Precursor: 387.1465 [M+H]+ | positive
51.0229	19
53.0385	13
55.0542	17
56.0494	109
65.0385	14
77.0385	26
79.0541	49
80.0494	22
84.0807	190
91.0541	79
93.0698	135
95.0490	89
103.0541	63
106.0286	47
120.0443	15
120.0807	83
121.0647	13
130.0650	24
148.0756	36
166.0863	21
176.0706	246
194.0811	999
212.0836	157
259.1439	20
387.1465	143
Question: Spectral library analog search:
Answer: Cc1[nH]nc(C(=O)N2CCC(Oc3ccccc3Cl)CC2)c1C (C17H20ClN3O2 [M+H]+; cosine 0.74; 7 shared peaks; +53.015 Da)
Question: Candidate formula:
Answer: C21H23ClN2O3
Question: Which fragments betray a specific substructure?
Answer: 84.0807 = tetrahydropyridinium (piperidine type)
Question: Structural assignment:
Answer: O=C(c1cc2c([nH]c1=O)CCCC2)N1CCCC(Oc2ccccc2Cl)C1
Question: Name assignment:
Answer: 3-[3-(2-chlorophenoxy)piperidine-1-carbonyl]-1,2,5,6,7,8-hexahydroquinolin-2-one
Question: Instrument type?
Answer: Orbitrap ID-X, MSn scans merged into one pseudo-MS2
Question: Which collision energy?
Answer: merged NCE 20/30/40/60
